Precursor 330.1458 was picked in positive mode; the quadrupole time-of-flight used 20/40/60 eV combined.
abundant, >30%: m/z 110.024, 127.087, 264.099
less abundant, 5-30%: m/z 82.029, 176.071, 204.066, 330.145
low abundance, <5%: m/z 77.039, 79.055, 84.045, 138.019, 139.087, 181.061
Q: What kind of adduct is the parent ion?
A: [M+H]+
Q: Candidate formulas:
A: C17H19N3O4 (+2.9 ppm), C15H16FN7O (-4.6 ppm), C12H19F4N3O3 (+6.9 ppm); 46 CHNOPSFCl formulas within 10 ppm
Q: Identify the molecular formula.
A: C17H19N3O4
Q: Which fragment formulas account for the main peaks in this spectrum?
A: 264.099 C12H14N3O4+; 176.071 C10H10NO2+; 127.087 C6H11N2O+; 110.024 C5H4NO2+; 82.029 C4H4NO+
Q: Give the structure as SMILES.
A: Cc1cc(CN(C)C(=O)CN2C(=O)C3C4C=CC(C4)C3C2=O)no1
Q: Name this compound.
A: 2-{3,5-dioxo-4-azatricyclo[5.2.1.0,2,6]dec-8-en-4-yl}-N-methyl-N-[(5-methyl-1,2-oxazol-3-yl)methyl]acetamide
